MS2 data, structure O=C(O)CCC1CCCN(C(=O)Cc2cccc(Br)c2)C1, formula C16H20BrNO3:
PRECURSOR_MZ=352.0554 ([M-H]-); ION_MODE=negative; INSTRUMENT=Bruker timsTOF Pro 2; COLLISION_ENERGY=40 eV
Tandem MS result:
idx	MZ	Relative intensity	assignment
1	78.9176	5	Br-
2	156.1027	100	C8H14NO2-
3	194.9457	10	C8H4BrO-
